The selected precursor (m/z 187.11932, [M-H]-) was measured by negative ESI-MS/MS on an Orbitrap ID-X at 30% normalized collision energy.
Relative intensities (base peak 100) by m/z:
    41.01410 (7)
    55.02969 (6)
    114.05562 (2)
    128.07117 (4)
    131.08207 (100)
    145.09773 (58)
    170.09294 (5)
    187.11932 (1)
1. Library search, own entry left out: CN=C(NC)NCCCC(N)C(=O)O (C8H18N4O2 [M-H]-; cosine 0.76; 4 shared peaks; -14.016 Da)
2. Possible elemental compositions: C7H16N4O2 (-3.9 ppm)
3. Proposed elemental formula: C7H16N4O2
4. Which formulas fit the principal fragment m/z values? 170.09294 C7H12N3O2-; 128.07117 C6H10NO2-; 55.02969 C2H3N2-; 41.01410 CHN2-
